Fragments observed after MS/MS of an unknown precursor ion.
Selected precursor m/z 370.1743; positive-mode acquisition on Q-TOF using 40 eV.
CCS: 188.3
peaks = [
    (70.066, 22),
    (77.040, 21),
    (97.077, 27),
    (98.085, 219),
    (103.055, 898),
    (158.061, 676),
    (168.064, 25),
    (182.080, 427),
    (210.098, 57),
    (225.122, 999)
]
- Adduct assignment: [M+H]+
- Write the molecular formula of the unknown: C18H22F3N3O2
- Inferred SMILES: OC(CN1CCN(Cc2nc(-c3ccccc3)co2)CC1)CC(F)(F)F
- Which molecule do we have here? 4,4,4-trifluoro-1-{4-[(4-phenyl-1,3-oxazol-2-yl)methyl]piperazin-1-yl}butan-2-ol
